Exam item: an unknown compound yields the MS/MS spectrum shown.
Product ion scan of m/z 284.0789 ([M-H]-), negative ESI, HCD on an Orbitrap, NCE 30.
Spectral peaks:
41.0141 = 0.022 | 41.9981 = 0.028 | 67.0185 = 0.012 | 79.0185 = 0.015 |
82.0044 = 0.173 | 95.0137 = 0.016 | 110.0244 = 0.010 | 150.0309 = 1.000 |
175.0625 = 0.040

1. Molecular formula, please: C13H11N5O3
2. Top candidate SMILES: O=C(NCc1ccccn1)Nc1nnc(-c2ccco2)o1
